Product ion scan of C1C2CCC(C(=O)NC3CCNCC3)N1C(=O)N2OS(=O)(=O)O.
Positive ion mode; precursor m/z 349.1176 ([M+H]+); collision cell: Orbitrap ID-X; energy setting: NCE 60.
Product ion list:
    42.0336 : 5 <C2H4N+>
    55.0540 : 25 <C4H7+>
    56.0492 : 38 <C3H6N+>
    67.0539 : 6 <C5H7+>
    68.0491 : 7 <C4H6N+>
    80.0491 : 6 <C5H6N+>
    82.0647 : 7 <C5H8N+>
    84.0804 : 100 <C5H10N+>
    97.0756 : 4 <C5H9N2+>
    141.0655 : 22 <C6H9N2O2+>
    186.0870 : 4 <C7H12N3O3+>
    252.1336 : 2 <C12H18N3O3+>
